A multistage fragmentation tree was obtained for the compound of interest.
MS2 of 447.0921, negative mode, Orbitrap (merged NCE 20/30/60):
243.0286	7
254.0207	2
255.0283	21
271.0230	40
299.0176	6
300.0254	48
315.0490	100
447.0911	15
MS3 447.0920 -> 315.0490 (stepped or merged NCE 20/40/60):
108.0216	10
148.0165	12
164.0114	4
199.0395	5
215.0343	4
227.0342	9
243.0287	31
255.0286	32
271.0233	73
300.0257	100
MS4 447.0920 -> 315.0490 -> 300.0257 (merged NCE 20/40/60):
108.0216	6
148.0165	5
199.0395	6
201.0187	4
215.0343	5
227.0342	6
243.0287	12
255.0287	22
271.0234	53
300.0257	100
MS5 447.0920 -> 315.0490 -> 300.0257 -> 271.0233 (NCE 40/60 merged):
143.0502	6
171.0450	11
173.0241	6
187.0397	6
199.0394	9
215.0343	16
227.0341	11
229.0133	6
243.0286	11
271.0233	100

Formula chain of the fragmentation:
C21H19O11- -(C5H8O4)-> C16H11O7- -(CH3)-> C15H8O7- -(CHO)-> C14H7O6-
adduct: [M-H]-
formula: C21H20O11
name: Quercetin 3-methyl ether 3'-xyloside
smiles: c1c(-c2oc3cc(O)cc(O)c3c(=O)c2OC)ccc(O)c1OC1OCC(O)C(O)C1O
